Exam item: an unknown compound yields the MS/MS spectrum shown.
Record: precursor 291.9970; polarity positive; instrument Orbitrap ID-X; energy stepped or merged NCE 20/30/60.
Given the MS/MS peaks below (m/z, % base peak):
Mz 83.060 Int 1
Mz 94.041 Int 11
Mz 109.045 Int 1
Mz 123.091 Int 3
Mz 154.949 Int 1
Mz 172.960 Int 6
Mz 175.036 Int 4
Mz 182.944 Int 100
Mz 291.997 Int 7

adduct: [M+H-H2O]+
neutral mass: 309.0001
precursor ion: C13H11BrNO2+
fragments: 182.944 C7H4BrO+; 94.041 C6H6O+
formula: C13H12BrNO3
rdbe: 8
groups: amide, alcohol, benzene ring, furan, aryl bromide
smiles: c1cc(C(O)CNC(=O)c2ccccc2Br)co1
